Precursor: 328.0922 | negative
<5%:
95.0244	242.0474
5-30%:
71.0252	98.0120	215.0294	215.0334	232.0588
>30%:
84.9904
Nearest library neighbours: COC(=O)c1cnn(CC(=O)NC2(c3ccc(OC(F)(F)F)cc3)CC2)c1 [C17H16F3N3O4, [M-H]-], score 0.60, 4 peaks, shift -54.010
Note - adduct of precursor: [M-H]-
Monoisotopic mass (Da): 329.0987
Candidate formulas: C14H14F3N3O3 (+2.3 ppm), C14H17F2N3O2S (-4.5 ppm), C8H16F5N3O5 (-4.7 ppm), C10H21Cl2N5O3 (-8.1 ppm); 61 CHNOPSFCl formulas within 10 ppm
Which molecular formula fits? C14H14F3N3O3
Annotate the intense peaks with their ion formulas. 232.0588 C10H9F3NO2-; 215.0334 C10H6F3O2-; 84.9904 CF3O-; 71.0252 C2H3N2O-
Enter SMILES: Cc1noc(CNC(=O)CCc2ccc(OC(F)(F)F)cc2)n1
Instrument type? Bruker timsTOF Pro 2
Energy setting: 40 eV
Collision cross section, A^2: 176.0
